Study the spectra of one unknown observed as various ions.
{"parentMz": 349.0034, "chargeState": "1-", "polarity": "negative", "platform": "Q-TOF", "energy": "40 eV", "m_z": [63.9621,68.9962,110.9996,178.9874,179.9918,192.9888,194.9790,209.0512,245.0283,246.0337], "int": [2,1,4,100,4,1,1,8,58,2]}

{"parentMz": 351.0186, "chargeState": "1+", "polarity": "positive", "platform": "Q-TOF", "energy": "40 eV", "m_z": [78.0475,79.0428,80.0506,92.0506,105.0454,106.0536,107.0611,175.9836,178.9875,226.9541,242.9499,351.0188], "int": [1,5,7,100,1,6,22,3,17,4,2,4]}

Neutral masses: 350.0107 from 349.0034 as [M-H]-; 350.0113 from 351.0186 as [M+H]+.
FORMULA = C13H10ClF3N2O2S
FRAGMENTS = from the [M+H]+ precursor, 226.9541 C7H3ClF3OS+, 178.9875 C7H3ClF3+
SMILES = O=S(=O)(NCc1ccccn1)c1ccc(Cl)cc1C(F)(F)F
NAME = 4-chloro-N-[(pyridin-2-yl)methyl]-2-(trifluoromethyl)benzene-1-sulfonamide
